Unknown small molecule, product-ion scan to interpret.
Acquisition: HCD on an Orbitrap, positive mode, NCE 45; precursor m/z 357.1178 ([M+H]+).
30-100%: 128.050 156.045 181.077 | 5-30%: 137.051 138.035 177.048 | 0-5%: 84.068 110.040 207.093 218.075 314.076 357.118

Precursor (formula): C18H18FN4OS+. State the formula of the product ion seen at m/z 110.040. C6H5FN+. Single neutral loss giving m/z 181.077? C9H8N2S. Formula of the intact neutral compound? C18H17FN4OS. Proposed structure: Cc1cc(F)cnc1C(=O)N1CCN(c2nsc3ccccc23)CC1.
